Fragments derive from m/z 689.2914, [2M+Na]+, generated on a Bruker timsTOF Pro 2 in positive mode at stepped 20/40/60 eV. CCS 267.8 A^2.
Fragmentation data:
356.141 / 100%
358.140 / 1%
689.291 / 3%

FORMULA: C17H23N3O2S
